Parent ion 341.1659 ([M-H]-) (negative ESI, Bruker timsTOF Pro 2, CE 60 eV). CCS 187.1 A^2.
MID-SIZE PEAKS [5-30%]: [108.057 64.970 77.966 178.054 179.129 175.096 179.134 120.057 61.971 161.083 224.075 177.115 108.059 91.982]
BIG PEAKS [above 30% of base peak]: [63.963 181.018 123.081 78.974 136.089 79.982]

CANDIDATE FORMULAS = C12H27FN4O4S (-1.5 ppm), C15H26N4O3S (+1.8 ppm), C13H28FN2O5P (+3.5 ppm), C16H19FN8 (+4.4 ppm), C14H29Cl2FN4 (-6.3 ppm); 46 CHNOPSFCl formulas within 10 ppm
FORMULA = C15H26N4O3S
FRAGMENTS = 181.018 C6H5N4OS-; 136.089 C7H10N3-; 108.057 C5H6N3-; 79.982 H2NO2S-; 78.974 HNO2S-; 77.966 NO2S-; 64.970 HO2S-; 63.963 O2S-
SMILES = CC(C)c1nnc2n1CC(NS(=O)(=O)CC1CCCCO1)CC2
